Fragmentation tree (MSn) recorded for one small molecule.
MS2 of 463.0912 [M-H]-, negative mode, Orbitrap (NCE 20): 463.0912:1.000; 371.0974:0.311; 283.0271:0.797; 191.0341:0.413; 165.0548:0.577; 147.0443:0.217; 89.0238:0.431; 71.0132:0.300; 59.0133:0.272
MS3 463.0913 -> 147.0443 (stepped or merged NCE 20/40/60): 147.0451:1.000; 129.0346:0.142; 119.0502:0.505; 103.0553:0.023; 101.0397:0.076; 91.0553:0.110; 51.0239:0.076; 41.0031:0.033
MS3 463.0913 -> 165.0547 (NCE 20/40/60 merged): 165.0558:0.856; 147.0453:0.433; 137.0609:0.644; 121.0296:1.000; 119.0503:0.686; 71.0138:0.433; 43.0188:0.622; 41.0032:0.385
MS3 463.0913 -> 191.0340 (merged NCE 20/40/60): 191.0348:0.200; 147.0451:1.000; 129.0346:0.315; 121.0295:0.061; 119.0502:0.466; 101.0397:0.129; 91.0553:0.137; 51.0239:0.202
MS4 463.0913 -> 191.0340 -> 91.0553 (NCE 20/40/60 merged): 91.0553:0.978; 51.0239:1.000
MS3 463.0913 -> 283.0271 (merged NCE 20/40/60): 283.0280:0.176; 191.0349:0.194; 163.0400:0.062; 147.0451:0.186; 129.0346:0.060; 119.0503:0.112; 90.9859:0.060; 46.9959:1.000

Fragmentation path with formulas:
C18H23O12S- -(C9H16O10S)-> C9H7O2-
C18H23O12S- -(C9H14O9S)-> C9H9O3-
C18H23O12S- -(C8H16O8S)-> C10H7O4-
C18H23O12S- -(C6H12O6)-> C12H11O6S-
Question: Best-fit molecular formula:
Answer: C18H24O12S
Question: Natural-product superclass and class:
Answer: Terpenoids; Monoterpenoids
Question: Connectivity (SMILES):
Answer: CSC(=O)OCC1=CC(O)C2C(C(=O)O)=COC(OC3OC(CO)C(O)C(O)C3O)C12
Question: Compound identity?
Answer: paederosidic acid
